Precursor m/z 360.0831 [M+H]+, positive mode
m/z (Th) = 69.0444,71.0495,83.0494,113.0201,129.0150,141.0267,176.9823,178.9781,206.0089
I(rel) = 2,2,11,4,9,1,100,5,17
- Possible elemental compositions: C14H15F2N3O4S (+1.9 ppm), C17H12ClF2N5 (+2.5 ppm), C7H15F5N5O4P (-6.6 ppm); 121 CHNOPSFCl formulas within 10 ppm
- Which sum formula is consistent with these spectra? C14H15F2N3O4S
- Structure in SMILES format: Cc1noc(C2OCCC2CNS(=O)(=O)c2ccc(F)cc2F)n1
- Instrument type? Bruker timsTOF Pro 2
- Energy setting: 40 eV
- Collision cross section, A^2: 169.3
